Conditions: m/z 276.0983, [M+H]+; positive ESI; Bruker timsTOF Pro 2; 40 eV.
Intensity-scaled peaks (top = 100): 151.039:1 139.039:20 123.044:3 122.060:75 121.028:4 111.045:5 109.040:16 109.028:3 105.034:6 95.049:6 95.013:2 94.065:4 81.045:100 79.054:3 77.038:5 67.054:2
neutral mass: 275.0906
precursor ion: C13H14N3O4+
fragments: 139.039 C7H7O3+; 122.060 C7H8NO+; 109.040 C5H5N2O+; 105.034 C7H5O+; 81.045 C4H5N2+
formula: C13H13N3O4
rdbe: 9
groups: carboxylic acid; amide; furan; pyrazole
name: 5-[2-(1H-pyrazol-5-yl)acetyl]-4H,5H,6H,7H-furo[3,2-c]pyridine-4-carboxylic acid
smiles: O=C(O)C1c2ccoc2CCN1C(=O)Cc1ccn[nH]1
